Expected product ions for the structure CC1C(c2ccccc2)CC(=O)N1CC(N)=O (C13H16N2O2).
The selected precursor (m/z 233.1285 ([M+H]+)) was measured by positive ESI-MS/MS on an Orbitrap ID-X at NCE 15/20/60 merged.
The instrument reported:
(56.049,16)
(91.054,11)
(105.070,4)
(115.054,2)
(117.070,10)
(128.062,4)
(129.070,4)
(131.085,26)
(141.070,5)
(143.086,4)
(144.057,4)
(145.065,3)
(159.081,10)
(188.107,100)
(216.102,29)
